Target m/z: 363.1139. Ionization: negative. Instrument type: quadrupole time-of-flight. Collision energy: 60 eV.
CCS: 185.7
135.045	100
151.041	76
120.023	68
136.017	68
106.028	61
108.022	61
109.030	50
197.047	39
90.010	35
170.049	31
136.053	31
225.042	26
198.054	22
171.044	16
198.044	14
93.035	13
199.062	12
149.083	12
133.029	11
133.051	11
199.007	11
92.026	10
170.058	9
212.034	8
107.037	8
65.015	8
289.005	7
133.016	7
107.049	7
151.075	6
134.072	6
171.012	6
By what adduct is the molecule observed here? [M-H]-
Elemental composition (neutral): C16H20N4O4S
Formula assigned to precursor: C16H19N4O4S-
What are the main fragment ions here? 149.083 C7H9N4-; 135.045 C8H7O2-; 133.051 C6H5N4-; 133.029 C8H5O2-; 90.010 C4N3-
Going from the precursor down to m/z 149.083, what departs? C9H10O4S
Enter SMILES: COc1cc(C)c(S(=O)(=O)Nc2nn(C(C)C)cc2C#N)cc1OC
Compound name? N-[4-cyano-1-(propan-2-yl)-1H-pyrazol-3-yl]-4,5-dimethoxy-2-methylbenzene-1-sulfonamide
